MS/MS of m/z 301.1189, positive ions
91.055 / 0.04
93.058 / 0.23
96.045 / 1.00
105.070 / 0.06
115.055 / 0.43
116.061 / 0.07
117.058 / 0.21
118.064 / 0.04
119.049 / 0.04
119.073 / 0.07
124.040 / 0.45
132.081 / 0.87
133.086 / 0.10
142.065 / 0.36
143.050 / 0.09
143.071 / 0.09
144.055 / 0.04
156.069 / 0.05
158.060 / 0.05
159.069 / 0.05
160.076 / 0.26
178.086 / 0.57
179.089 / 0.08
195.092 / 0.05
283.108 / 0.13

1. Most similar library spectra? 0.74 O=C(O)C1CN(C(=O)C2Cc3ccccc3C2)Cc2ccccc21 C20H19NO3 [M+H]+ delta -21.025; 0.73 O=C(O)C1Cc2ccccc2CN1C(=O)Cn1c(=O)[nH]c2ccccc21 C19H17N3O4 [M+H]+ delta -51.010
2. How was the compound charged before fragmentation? [M+H]+
3. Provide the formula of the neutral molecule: C16H16N2O4
4. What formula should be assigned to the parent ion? C16H17N2O4+
5. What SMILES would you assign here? Cc1cc(CC(=O)Nc2ccc(C3CC3C(=O)O)cc2)no1
6. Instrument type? Bruker timsTOF Pro 2
7. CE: 40 eV
8. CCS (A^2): 179.2
